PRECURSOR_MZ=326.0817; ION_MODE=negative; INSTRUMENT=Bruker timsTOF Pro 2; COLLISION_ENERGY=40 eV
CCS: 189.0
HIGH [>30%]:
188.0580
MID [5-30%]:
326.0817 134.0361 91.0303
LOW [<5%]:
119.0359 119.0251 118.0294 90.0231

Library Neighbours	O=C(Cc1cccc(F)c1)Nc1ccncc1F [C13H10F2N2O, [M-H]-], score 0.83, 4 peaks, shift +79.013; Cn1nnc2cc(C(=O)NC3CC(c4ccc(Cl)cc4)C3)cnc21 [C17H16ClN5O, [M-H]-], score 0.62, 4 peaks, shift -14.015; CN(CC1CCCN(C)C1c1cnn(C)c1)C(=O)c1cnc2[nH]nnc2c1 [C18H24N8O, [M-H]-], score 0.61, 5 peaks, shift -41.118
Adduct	[M-H]-
Candidate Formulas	C16H14ClN5O (+0.9 ppm), C9H16F2N5O4P (-5.6 ppm), C12H20F2NO3PS (+6.2 ppm), C22H11F2N (+9.2 ppm); 69 CHNOPSFCl formulas within 10 ppm
Formula	C16H14ClN5O
Groups	amide; benzene ring; pyridine; aryl chloride
Name	N-[(1r,3r)-3-(4-chlorophenyl)cyclobutyl]-3H-[1,2,3]triazolo[4,5-b]pyridine-6-carboxamide
Smiles	O=C(NC1CC(c2ccc(Cl)cc2)C1)c1cnc2[nH]nnc2c1
